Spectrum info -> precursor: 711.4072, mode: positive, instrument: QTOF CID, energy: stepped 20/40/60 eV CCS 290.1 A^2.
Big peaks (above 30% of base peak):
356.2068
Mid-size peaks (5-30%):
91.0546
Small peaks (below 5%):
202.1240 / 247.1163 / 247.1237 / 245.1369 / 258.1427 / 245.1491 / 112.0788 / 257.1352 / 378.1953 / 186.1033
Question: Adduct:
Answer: [2M+H]+
Question: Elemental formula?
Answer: C19H25N5O2
Question: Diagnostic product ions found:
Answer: 91.0546 = benzyl/tropylium
Question: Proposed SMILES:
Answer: CNC(=O)Cn1cc(NC(=O)C2CN(Cc3ccccc3)CC2C)cn1
